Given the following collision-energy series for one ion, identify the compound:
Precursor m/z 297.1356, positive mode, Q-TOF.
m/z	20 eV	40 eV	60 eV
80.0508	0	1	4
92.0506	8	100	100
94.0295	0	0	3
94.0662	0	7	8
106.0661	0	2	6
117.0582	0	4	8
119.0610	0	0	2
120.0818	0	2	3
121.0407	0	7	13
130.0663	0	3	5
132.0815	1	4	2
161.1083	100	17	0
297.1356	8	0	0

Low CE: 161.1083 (C10H13N2+) most intense. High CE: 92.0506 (C6H6N+) most intense.
- Which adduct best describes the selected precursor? [M+H]+
- Based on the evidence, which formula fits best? C16H16N4O2
- Compound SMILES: c1cncc(CN(Cc2nc(-c3ccoc3)no2)C2CC2)c1
